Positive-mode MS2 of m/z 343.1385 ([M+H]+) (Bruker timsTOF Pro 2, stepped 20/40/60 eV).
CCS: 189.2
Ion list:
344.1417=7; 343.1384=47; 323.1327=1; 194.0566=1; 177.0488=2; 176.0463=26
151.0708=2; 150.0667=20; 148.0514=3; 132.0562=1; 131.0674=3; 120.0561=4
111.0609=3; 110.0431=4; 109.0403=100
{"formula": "C15H17F3N4O2", "groups": "amide, pyrazole, trifluoromethyl", "smiles": "Cn1ccc(-c2cc(C(=O)NC(C3CCCC3)C(F)(F)F)no2)n1"}
